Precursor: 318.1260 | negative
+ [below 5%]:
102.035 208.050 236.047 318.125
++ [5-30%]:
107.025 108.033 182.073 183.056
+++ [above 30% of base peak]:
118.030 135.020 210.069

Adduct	[M-H]-
Neutral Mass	319.1321
Candidate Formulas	C9H18FN9OS (-2.0 ppm), C19H17N3O2 (+3.8 ppm), C11H18F5N3O2 (+4.3 ppm), C9H21N9S2 (-9.0 ppm); 43 CHNOPSFCl formulas within 10 ppm
Formula	C19H17N3O2
Smiles	N#Cc1ccccc1Oc1ccc(NC(=O)C2CC=CCC2)cn1
Instrument	Bruker timsTOF Pro 2
Collision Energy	40 eV
Ccs	186.2
